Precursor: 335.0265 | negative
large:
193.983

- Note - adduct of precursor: [M-H]-
- Molecular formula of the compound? C15H13ClN2O3S
- Enter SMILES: O=C(O)C1CCN(C(=O)c2csc(-c3cccc(Cl)c3)n2)C1
- MS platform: Bruker timsTOF Pro 2
- Energy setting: 40 eV
- Collision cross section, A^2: 189.4
